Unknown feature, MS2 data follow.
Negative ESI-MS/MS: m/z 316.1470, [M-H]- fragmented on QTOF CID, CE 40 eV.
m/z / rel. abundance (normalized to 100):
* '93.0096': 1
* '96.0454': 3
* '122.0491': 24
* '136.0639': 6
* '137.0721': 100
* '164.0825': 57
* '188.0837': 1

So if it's [M-H]-, the molecule itself is 316.1470 + 1.0073 = 317.1543 Da.
Of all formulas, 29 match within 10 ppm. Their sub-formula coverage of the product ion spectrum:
C18H24NO2P -0.6 ppm, 100%
C17H20FN3O2 +1.0 ppm, 100%
C14H21F2N3O3 -2.6 ppm, 100%
C20H19N3O +4.6 ppm, 100%
Product-ion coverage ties C17H20FN3O2 with C20H19N3O; formula assigned as C17H20FN3O2 (+1.0 ppm, RDBE 9).
Taking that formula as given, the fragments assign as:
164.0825 C8H10N3O-, loss of C9H9FO
137.0721 C7H9N2O-, loss of C10H10FNO
136.0639 C7H8N2O-, loss of C10H11FNO
122.0491 C6H6N2O-, loss of C11H13FNO
Annotation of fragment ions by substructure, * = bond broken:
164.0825 *CN(*)Cc1nc(O)cc(CC)n1
137.0721 *Cc1nc(O)cc(CC)n1
136.0639 *Cc1nc(O)cc(CC)n1
122.0491 *c1nc(O)cc(CC)n1
These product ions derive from CCc1cc(O)nc(CN2CC(O)CC2c2cccc(F)c2)n1, molecular formula C17H20FN3O2.
Stereo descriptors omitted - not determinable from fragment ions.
